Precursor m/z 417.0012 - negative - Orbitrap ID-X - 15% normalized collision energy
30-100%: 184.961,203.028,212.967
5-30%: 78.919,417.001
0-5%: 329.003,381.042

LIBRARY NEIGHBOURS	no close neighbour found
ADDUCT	[M-H]-
NEUTRAL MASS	418.0099
FORMULA	C17H15BrN4O2S
FRAGMENTS	212.967 C7H6BrN2O-, 203.028 C10H7N2OS-, 78.919 Br-
CLASS	Organoheterocyclic compounds > Benzimidazoles
GROUPS	amide, phenol, thioether, benzene ring, imidazole, aryl bromide
NAME	KH7
SMILES	CC(Sc1nc2ccccc2[nH]1)C(=O)NN=Cc1cc(Br)ccc1O
